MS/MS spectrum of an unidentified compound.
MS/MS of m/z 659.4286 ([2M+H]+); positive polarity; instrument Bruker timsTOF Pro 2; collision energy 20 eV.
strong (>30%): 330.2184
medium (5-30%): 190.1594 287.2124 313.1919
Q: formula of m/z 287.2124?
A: C18H27N2O+
Q: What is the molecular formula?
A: C19H27N3O2
Q: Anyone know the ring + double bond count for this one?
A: 8
Q: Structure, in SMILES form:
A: c1c(C)cc(C2CCN(C(=O)C3CCCN3C(N)=O)CC2)cc1C
